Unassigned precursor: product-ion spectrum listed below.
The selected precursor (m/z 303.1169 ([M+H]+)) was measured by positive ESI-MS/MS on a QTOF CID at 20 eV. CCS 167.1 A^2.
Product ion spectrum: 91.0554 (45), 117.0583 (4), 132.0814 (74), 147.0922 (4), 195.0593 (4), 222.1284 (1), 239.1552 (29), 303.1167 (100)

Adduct [M+H]+ -> M = 303.1169 - 1.0073 = 302.1096 Da
10 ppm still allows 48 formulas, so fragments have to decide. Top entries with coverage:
C13H19FN2O3S -1.4 ppm, 100%
C7H20FN6O2PS +2.0 ppm, 100%
C16H18N2O2S +2.4 ppm, 100%
C13H17ClF2N4 -4.5 ppm, 82%
Candidate C16H18N2O2S preferred (+2.4 ppm, RDBE 9); candidates such as C13H19FN2O3S achieve the same coverage only with more heteroatom kinds.
Identify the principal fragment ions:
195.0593 C9H11N2OS+, loss of C7H8O
147.0922 C9H11N2+, loss of C7H8O2S
132.0814 C9H10N+, loss of C7H9NO2S
117.0583 C8H7N+, loss of C8H12NO2S
91.0554 C7H7+, loss of C9H12N2O2S; benzyl/tropylium
Parts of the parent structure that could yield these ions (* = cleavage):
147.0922 *NCC1(c2ccccn2)CC1
132.0814 *CC1(c2ccccn2)CC1
117.0583 *C1(c2ccccn2)CC1
91.0554 *Cc1ccccc1
Solution: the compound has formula C16H18N2O2S and SMILES c1cccc(CS(=O)(=O)NCC2(c3ccccn3)CC2)c1.
